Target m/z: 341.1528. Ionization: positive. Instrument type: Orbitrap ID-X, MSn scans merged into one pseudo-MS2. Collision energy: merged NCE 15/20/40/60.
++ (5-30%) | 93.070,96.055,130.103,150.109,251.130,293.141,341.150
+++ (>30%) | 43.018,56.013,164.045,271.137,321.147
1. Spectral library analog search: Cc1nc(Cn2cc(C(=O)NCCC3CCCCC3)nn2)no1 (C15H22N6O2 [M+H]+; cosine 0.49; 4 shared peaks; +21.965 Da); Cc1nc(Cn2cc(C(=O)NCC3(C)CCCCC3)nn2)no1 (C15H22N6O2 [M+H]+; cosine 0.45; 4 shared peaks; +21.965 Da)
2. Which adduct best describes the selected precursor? [M+H]+
3. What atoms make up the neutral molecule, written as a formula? C14H18F2N6O2
4. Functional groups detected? amide
5. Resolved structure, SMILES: Cc1nc(Cn2cc(C(=O)NCC3CCC(F)(F)CC3)nn2)no1
